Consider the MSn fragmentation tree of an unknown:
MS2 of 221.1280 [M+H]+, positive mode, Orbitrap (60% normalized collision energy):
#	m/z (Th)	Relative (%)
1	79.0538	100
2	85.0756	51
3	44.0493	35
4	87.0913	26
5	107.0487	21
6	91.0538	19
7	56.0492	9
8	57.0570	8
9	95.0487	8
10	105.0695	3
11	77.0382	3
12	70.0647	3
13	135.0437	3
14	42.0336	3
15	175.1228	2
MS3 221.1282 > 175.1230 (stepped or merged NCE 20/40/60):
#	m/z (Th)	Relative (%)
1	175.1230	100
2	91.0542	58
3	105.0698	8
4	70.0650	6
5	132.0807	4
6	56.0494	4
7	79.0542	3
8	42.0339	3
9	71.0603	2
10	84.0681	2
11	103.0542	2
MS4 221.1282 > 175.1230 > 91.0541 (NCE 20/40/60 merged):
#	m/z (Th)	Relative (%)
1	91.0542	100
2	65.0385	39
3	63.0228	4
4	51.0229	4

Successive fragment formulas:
C12H17N2O2+ -(CH2O2)-> C11H15N2+ -(C4H8N2)-> C7H7+
FORMULA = C12H16N2O2
NAME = 2-phenyl-2-(piperazin-1-yl)acetic acid
SMILES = O=C(O)C(c1ccccc1)N1CCNCC1
